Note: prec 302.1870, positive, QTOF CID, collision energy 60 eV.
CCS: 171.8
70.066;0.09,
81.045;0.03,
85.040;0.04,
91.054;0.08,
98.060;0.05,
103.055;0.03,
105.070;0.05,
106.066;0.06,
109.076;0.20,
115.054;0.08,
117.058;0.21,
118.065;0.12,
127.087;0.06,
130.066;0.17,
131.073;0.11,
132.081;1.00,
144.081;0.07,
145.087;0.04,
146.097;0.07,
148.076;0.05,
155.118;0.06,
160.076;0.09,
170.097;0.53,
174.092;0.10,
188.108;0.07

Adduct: [M+H]+
Formula: C17H23N3O2
Fragments: 174.092 C11H12NO+, 170.097 C12H12N+, 132.081 C9H10N+, 131.073 C9H9N+, 130.066 C9H8N+, 118.065 C8H8N+, 117.058 C8H7N+, 109.076 C6H9N2+
Diagnostic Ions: 91.054 = benzyl/tropylium, 70.066 = pyrrolinium (proline/pyrrolidine immonium)
Name: 1-{4-[(3R)-3-aminopyrrolidin-1-yl]-4-oxobutyl}-1,2,3,4-tetrahydroquinolin-2-one
Smiles: NC1CCN(C(=O)CCCN2C(=O)CCc3ccccc32)C1
